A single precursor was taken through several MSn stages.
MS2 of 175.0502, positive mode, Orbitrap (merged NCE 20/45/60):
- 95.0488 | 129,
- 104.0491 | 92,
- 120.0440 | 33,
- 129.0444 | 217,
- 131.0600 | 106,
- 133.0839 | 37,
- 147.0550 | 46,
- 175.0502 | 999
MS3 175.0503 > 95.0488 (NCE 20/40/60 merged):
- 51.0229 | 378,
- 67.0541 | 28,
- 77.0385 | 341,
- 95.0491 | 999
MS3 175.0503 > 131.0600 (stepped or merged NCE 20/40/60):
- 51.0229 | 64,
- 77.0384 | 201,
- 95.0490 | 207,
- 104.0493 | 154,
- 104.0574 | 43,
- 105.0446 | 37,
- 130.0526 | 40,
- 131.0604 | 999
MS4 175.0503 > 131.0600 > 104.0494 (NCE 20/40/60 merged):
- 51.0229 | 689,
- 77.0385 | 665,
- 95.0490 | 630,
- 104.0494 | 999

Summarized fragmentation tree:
C9H7N2O2+ -(CO2)-> C8H7N2+ -(CHN)-> C7H6N+
1. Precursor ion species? [M+H]+
2. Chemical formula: C9H6N2O2
3. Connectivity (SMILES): O=C(O)c1ccc2nccnc2c1
4. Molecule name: Quinoxaline-6-carboxylic acid
